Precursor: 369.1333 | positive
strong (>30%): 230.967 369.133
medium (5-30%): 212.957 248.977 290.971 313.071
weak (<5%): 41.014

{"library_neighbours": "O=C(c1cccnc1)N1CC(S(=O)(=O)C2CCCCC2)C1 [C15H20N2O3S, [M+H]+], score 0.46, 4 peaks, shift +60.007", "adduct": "[M+H]+", "formula": "C21H20O6", "class": "Flavones", "np_class": "Shikimates and Phenylpropanoids > Flavonoids", "groups": "phenol, methoxy, benzene ring", "smiles": "COc1ccc(-c2oc3c4c(cc(O)c3c(=O)c2O)OC(C)(C)CC4)cc1", "name": "Anhydroicaritin", "reported_from": "Epimedium brevicornu", "instrument": "Orbitrap ID-X", "collision_energy": "20% (normalized)"}
